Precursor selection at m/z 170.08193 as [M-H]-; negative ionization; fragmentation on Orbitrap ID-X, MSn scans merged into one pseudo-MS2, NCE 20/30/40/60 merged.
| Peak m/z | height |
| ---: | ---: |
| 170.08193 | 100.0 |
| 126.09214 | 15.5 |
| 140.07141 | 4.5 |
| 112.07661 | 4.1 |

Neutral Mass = 171.0895
Formula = C8H13NO3
Smiles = C(=O)(O)C1CC(=O)N(C(C)C)C1
